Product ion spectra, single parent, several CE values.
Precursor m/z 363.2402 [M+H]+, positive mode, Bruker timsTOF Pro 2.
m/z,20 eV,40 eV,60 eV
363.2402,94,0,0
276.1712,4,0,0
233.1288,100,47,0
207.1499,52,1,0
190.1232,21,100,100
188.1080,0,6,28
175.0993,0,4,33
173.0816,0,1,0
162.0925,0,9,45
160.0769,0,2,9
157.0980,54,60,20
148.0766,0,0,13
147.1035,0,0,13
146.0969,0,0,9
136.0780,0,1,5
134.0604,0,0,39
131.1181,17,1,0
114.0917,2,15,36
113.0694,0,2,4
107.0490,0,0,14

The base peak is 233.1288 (C13H17N2O2+) when the collision energy is low and 190.1232 (C12H16NO+) when it is high.
{"fragments": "233.1288 C13H17N2O2+, 207.1499 C12H19N2O+, 190.1232 C12H16NO+, 188.1080 C12H14NO+, 162.0925 C10H12NO+, 157.0980 C7H13N2O2+, 148.0766 C9H10NO+, 134.0604 C8H8NO+", "formula": "C19H30N4O3", "name": "3-[1-(3-methoxyphenyl)piperidin-3-yl]-1-[2-(morpholin-4-yl)ethyl]urea", "smiles": "COc1cccc(N2CCCC(NC(=O)NCCN3CCOCC3)C2)c1"}
